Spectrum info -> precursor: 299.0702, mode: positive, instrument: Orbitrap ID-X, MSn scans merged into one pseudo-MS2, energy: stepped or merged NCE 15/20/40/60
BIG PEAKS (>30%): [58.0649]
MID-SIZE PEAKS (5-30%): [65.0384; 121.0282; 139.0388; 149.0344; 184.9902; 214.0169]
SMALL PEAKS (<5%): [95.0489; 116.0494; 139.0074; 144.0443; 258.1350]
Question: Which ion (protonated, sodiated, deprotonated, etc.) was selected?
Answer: [M+H]+
Question: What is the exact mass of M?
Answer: 298.0623
Question: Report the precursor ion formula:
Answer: C12H15N2O5S+
Question: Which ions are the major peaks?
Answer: 214.0169 C8H8NO4S+, 184.9902 C7H5O4S+, 58.0649 C3H8N+
Question: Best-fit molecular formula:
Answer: C12H14N2O5S
Question: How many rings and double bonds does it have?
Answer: 7
Question: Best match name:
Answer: 4-{[(cyclopropylcarbamoyl)methyl]sulfamoyl}benzoic acid
Question: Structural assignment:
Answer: c1(C(=O)O)ccc(S(=O)(=O)NCC(=O)NC2CC2)cc1
